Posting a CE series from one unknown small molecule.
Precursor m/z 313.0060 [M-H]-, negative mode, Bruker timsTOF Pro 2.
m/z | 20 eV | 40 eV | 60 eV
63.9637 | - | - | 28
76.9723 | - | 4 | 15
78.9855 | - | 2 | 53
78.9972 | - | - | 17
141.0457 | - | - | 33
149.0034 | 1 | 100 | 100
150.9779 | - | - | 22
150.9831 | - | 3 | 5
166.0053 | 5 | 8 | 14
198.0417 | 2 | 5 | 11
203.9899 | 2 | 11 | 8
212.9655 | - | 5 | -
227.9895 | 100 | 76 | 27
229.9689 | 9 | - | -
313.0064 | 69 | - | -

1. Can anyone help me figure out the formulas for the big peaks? 203.9899 C7H7ClNO2S-, 78.9855 CH3O2S-, 63.9637 O2S-
2. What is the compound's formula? C12H11ClN2O4S
3. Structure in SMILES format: O=S(C)(=O)c1cc(NC(=O)c2cc(C)no2)ccc1Cl
4. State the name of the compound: N-(4-chloro-3-methanesulfonylphenyl)-3-methyl-1,2-oxazole-5-carboxamide
